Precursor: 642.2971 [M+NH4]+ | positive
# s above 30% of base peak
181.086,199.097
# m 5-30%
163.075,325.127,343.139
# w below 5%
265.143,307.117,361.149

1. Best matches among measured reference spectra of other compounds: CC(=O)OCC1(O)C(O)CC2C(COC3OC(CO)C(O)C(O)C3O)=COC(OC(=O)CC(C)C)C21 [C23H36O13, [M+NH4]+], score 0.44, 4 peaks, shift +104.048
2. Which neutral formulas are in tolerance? C27H44O16 (+0.5 ppm), C25H35ClF6N10 (-1.0 ppm), C24H48Cl2F2N6O2S2 (+1.2 ppm), C34H47Cl2FO3S (+4.1 ppm); 345 CHNOPSFCl formulas within 5 ppm
3. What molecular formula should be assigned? C27H44O16
4. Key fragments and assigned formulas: 343.139 C16H23O8+; 325.127 C16H21O7+; 199.097 C10H15O4+; 181.086 C10H13O3+; 163.075 C10H11O2+
5. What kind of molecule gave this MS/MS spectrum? Prenol lipids / Terpene glycosides
6. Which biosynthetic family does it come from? Terpenoids > Monoterpenoids > Iridoids monoterpenoids
7. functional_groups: ester; alcohol; glycoside
8. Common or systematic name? Kanokoside D
9. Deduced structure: CC(C)CC(=O)OC1OC=C(COC2OC(COC3OC(CO)C(O)C(O)C3O)C(O)C(O)C2O)C2CC(O)C(CO)C12
10. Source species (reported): Valeriana officinalis, Valeriana fauriei
11. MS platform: Orbitrap ID-X
12. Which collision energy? NCE 20
